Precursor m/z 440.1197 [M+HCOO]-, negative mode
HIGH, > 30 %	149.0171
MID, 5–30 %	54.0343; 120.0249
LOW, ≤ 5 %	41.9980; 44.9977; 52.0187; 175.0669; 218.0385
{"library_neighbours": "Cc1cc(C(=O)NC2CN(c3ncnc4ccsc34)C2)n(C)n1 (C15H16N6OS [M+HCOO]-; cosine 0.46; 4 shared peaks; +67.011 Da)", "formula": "C20H18FN5OS", "precursor_ion": "C21H19FN5O3S-", "smiles": "c1cc(-c2cc(C(=O)NCCn3ccc(-c4ccsc4)n3)n(C)n2)ccc1F", "instrument": "Orbitrap ID-X", "collision_energy": "60% (normalized)"}
